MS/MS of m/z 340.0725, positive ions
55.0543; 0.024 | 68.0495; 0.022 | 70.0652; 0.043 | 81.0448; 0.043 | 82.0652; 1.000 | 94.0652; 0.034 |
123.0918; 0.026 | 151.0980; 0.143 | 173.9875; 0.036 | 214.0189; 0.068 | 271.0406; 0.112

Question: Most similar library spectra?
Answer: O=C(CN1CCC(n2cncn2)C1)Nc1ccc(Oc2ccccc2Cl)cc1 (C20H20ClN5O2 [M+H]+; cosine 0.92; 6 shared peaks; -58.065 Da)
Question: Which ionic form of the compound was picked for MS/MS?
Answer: [M+H]+
Question: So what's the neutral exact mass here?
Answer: 339.0654
Question: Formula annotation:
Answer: C14H15Cl2N5O
Question: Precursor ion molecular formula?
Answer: C14H16Cl2N5O+
Question: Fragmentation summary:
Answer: 271.0406 C12H13Cl2N2O+; 151.0980 C7H11N4+; 82.0652 C5H8N+; 81.0448 C4H5N2+; 70.0652 C4H8N+
Question: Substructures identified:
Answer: amide, tertiary amine, benzene ring, pyrrolidine, aryl chloride
Question: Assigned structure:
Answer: O=C(CN1CCC(n2ccnn2)C1)Nc1ccc(Cl)cc1Cl
Question: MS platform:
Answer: Orbitrap ID-X
Question: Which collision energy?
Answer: 30% (normalized)
